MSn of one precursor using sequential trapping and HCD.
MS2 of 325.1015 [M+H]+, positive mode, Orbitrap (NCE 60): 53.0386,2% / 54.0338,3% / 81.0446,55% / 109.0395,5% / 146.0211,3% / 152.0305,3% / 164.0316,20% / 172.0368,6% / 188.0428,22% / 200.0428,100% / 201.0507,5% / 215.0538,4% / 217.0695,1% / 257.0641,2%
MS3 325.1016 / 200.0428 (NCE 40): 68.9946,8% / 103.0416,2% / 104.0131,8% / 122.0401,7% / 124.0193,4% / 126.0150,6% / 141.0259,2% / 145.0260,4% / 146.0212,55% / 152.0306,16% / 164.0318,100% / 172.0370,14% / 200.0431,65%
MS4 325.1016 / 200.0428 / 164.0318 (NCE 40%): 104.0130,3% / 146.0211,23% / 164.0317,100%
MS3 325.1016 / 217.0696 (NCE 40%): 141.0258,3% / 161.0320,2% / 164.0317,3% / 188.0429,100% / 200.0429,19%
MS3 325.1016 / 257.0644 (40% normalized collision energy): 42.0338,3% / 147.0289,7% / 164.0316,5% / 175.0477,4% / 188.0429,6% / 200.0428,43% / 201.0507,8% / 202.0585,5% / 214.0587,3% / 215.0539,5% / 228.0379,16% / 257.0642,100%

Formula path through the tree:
C13H12F3N6O+, minus C5H7N3O gives C8H5F3N3+
C13H12F3N6O+, minus C5H4N2O gives C8H8F3N4+
C13H12F3N6O+, minus C3H4N2 gives C10H8F3N4O+
Formula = C13H11F3N6O
Smiles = O=C(Cn1ccnc1)NCc1nnc2cc(C(F)(F)F)ccn12
